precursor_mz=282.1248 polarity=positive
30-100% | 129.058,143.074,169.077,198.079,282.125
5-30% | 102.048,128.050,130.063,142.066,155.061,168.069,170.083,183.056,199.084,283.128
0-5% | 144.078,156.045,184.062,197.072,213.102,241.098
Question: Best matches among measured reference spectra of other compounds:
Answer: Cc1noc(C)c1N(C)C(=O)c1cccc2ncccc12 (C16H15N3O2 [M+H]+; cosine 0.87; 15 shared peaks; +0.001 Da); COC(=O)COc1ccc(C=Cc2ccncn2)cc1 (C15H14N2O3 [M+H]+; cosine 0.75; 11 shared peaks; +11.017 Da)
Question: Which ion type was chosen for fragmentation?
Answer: [M+H]+
Question: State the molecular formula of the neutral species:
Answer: C16H15N3O2
Question: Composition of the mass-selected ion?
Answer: C16H16N3O2+
Question: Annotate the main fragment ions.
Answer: 183.056 C11H7N2O+, 169.077 C11H9N2+, 168.069 C11H8N2+, 155.061 C10H7N2+, 129.058 C9H7N+, 128.050 C9H6N+
Question: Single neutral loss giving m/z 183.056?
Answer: C5H9NO
Question: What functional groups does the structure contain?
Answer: amide; benzene ring; pyridine
Question: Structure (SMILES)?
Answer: c12cccnc1ccc(C(=O)N(C)c1c(C)noc1C)c2
Question: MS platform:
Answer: Bruker timsTOF Pro 2
Question: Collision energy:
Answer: 20/40/60 eV combined
Question: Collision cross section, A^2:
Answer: 167.4
